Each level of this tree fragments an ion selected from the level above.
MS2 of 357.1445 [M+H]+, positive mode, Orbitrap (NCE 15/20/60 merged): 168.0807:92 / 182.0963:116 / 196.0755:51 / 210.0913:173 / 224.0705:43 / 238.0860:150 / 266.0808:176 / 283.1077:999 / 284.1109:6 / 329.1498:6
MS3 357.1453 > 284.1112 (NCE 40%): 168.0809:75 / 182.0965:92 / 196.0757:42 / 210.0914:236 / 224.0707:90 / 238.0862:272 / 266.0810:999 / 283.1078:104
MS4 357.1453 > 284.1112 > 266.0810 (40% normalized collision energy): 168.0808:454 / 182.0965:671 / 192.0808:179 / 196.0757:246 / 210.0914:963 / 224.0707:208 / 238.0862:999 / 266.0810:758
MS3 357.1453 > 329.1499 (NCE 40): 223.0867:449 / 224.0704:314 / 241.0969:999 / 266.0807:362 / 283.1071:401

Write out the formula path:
C19H21N2O5+ -(CO)-> C18H21N2O4+
1. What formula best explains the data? C19H20N2O5
2. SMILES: CCOC(=O)C1=C(N)OC(C)=C(C(C)=O)C12C(=O)N(C)c1ccccc12
